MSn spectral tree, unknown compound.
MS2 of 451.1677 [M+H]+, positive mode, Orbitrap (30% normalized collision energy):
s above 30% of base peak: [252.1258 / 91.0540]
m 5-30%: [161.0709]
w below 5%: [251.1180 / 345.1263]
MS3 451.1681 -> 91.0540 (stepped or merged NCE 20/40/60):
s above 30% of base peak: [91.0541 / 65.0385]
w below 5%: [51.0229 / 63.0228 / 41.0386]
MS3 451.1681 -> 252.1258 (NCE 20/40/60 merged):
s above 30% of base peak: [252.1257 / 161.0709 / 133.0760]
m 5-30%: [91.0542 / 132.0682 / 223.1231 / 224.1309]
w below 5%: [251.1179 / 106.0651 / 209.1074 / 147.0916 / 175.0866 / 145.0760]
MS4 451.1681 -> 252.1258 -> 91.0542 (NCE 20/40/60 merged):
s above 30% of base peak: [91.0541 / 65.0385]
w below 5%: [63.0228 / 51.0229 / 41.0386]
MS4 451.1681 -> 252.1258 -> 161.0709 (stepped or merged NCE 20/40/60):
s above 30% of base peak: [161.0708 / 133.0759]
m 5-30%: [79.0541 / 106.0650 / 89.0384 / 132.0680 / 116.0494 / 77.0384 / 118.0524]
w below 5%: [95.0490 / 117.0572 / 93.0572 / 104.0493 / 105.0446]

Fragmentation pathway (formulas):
C25H27N2O4S+ -(C18H20N2O4S)-> C7H7+
Predicted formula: C25H26N2O4S. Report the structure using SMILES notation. CCOc1ccc(C)cc1S(=O)(=O)Nc1ccc2c(c1)CCC(=O)N2Cc1ccccc1.
